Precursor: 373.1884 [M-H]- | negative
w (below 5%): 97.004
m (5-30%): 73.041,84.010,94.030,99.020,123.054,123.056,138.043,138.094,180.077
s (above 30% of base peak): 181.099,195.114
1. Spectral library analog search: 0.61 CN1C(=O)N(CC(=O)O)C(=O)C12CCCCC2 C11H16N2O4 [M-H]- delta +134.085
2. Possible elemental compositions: C19H26N4O4 (+0.7 ppm), C12H23F5N8 (-2.4 ppm), C19H27ClN6 (-7.7 ppm), C21H30ClF3 (-8.4 ppm); 60 CHNOPSFCl formulas within 10 ppm
3. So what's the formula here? C19H26N4O4
4. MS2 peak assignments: 195.114 C10H15N2O2-, 181.099 C9H13N2O2-, 99.020 C3H3N2O2-, 94.030 C5H4NO-, 73.041 C2H5N2O-
5. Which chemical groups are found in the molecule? amide, imide, urea, pyridine
6. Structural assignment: CCOc1ncccc1CNC(=O)CN1C(=O)NC2(CCCCC2C)C1=O
7. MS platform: Bruker timsTOF Pro 2
8. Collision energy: 60 eV
9. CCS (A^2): 191.1
